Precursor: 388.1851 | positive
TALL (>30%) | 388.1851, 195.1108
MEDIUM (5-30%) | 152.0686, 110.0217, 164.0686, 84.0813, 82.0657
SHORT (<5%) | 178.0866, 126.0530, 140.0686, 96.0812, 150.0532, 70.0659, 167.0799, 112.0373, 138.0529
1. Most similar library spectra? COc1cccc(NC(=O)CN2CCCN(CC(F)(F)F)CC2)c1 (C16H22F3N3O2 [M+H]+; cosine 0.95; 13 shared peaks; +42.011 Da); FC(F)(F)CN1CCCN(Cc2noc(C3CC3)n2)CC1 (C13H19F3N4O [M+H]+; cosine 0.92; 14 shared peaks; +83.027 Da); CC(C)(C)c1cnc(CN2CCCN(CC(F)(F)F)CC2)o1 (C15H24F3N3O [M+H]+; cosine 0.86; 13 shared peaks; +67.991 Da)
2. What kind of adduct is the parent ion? [M+H]+
3. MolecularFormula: C18H24F3N3O3
4. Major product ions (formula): 195.1108 C8H14F3N2+; 178.0866 C10H12NO2+; 164.0686 C7H9F3N+; 152.0686 C6H9F3N+; 126.0530 C4H7F3N+; 110.0217 C3H3F3N+; 84.0813 C5H10N+; 82.0657 C5H8N+
5. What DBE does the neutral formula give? 7
6. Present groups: amide; tertiary amine; benzene ring; trifluoromethyl
7. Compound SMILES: O=C(CN1CCCN(CC(F)(F)F)CC1)Nc1ccc2c(c1)OCCCO2
8. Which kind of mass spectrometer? Bruker timsTOF Pro 2
9. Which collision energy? stepped 20/40/60 eV
10. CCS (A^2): 192.2
